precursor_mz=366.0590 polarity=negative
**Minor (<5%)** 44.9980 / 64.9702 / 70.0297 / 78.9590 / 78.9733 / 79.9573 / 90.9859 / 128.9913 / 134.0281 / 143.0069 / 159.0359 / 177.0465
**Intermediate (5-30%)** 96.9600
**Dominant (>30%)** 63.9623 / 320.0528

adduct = [M+HCOO]-
neutral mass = 321.0602
candidate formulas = C10H12FN3O8 (-0.1 ppm), C7H17Cl2N5O5 (+0.4 ppm), C13H17ClFNO3S (+2.0 ppm), C8H13Cl2N9O (-3.8 ppm), C11H8FN7O4 (-4.3 ppm); 40 CHNOPSFCl formulas within 5 ppm
formula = C13H17ClFNO3S
smiles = O=S(=O)(Cc1ccc(F)c(Cl)c1)NC1CCCOCC1
instrument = Orbitrap ID-X, MSn scans merged into one pseudo-MS2
collision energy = stepped or merged NCE 15/20/40/60
